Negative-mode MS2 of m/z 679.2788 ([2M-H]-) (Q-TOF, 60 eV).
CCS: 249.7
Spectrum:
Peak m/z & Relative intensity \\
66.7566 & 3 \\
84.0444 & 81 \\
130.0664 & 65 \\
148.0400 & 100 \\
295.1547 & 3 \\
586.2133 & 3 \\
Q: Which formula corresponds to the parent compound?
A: C19H20N2O4
Q: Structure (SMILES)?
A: CC1Oc2ccccc2N(CC(=O)N(C)Cc2ccc(O)cc2)C1=O
